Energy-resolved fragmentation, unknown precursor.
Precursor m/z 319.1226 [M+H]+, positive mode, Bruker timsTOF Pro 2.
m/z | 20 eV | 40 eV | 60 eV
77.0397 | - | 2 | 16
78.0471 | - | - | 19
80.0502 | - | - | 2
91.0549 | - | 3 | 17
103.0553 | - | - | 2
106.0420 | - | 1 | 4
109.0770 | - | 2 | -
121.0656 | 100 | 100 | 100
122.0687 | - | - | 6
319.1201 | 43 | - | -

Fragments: 121.0656 C8H9O+; 91.0549 C7H7+; 78.0471 C6H6+; 77.0397 C6H5+
Formula: C15H18N4O2S
Smiles: COc1ccc(CN2CCC2C(=O)Nc2nnc(C)s2)cc1
